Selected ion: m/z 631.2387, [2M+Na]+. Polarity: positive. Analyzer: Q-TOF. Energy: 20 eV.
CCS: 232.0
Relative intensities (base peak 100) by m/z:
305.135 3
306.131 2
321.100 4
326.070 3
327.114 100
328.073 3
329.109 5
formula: C16H20N2O2S
fragments: 327.114 C16H20N2NaO2S+
